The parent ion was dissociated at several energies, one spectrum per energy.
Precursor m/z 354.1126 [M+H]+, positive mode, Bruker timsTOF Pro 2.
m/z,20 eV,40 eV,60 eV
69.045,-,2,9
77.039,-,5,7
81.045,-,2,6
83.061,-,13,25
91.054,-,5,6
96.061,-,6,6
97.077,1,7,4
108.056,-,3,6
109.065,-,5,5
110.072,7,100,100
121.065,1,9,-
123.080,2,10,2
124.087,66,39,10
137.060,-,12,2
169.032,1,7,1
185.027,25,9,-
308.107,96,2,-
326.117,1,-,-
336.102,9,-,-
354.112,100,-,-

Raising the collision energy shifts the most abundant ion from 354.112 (C15H20N3O5S+) to 110.072 (C5H8N3+).
Annotate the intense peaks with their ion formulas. 308.107 C14H18N3O3S+; 185.027 C8H9O3S+; 137.060 C8H9O2+; 124.087 C6H10N3+; 110.072 C5H8N3+; 83.061 C4H7N2+
What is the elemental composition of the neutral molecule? C15H19N3O5S
Inferred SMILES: CCN(c1cnn(C)c1)S(=O)(=O)c1ccc(OC)c(CC(=O)O)c1
